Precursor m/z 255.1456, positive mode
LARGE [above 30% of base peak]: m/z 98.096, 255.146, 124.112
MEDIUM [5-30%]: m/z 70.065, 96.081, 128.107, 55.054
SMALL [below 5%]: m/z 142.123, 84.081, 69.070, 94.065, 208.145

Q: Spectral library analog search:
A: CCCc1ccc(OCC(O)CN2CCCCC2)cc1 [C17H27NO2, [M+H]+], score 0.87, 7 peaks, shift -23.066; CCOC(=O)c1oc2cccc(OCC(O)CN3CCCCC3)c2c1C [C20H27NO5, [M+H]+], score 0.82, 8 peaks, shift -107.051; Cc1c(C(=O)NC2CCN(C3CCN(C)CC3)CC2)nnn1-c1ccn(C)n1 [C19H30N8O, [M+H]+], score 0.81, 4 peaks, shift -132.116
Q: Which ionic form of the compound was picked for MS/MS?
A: [M+H]+
Q: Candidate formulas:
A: C11H18N4O3 (+1.7 ppm), C9H20F2N4S (+2.6 ppm), C8H19FN4O4 (-2.8 ppm); 4 CHNOPSFCl formulas within 5 ppm
Q: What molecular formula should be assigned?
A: C11H18N4O3
Q: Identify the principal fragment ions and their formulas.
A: 142.123 C8H16NO+, 128.107 C7H14NO+, 124.112 C8H14N+, 98.096 C6H12N+, 96.081 C6H10N+, 84.081 C5H10N+, 70.065 C4H8N+, 55.054 C4H7+
Q: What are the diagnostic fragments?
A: 84.081 = tetrahydropyridinium (piperidine type)
Q: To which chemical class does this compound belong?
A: Organic 1,3-dipolar compounds > Allyl-type 1,3-dipolar organic compounds > Organic nitro compounds
Q: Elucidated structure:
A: c1cnc([N+](=O)[O-])n1CC(O)CN1CCCCC1
Q: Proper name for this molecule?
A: Pimonidazole
Q: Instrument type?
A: Orbitrap ID-X
Q: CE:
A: merged NCE 20/45/60
